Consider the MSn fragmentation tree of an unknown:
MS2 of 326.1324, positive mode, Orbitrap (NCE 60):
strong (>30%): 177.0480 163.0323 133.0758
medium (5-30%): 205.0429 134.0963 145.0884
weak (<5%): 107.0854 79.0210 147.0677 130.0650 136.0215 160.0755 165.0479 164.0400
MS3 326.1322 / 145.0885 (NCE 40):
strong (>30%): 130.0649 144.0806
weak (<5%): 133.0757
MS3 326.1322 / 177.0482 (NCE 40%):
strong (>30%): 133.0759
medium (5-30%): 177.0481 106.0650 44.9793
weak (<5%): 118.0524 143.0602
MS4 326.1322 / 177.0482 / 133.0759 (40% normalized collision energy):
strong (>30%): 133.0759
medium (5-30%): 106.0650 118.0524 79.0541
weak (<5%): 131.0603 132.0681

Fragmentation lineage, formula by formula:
C18H20N3OS+, minus C8H9N2OS gives C10H11N+
C18H20N3OS+, minus C9H11NO gives C9H9N2S+, minus CS gives C8H9N2+
Precursor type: [M+H]+
Identify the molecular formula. C18H19N3OS
Identify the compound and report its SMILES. C(Sc1nc2ccc(C)cc2[nH]1)C(=O)Nc1ccc(C)c(C)c1
